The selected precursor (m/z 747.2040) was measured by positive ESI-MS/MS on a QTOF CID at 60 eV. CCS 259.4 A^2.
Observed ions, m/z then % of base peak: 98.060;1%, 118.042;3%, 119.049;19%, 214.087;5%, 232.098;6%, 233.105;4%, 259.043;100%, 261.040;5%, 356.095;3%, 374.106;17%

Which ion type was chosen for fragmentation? [2M+H]+. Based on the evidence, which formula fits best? C19H19NO5S. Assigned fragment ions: 374.106 C19H20NO5S+; 259.043 C14H11O3S+; 232.098 C13H14NO3+; 214.087 C13H12NO2+; 119.049 C8H7O+. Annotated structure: OC(=O)C1CCN(C(=O)c2cccc(CS(=O)(=O)c3ccccc3)c2)C1.
